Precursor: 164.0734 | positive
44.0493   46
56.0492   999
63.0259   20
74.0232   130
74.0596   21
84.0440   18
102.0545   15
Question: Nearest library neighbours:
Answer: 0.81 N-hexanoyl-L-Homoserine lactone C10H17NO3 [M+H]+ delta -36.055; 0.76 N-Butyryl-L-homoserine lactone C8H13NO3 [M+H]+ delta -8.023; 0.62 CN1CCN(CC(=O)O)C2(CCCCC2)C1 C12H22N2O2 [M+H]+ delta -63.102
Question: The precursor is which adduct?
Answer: [M]+
Question: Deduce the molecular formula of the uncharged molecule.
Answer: C6H14NO2S+
Question: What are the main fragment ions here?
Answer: 74.0232 C2H4NO2+; 56.0492 C3H6N+; 44.0493 C2H6N+
Question: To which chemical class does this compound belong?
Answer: Amino acids, peptides, and analogues
Question: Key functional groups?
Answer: carboxylic acid; primary amine
Question: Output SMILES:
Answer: OC(=O)C(N)CC[S+](C)C
Question: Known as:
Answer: S-Methyl-L-methionine
Question: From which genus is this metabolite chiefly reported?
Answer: Arabidopsis
Question: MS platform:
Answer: Orbitrap ID-X
Question: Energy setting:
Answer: NCE 60
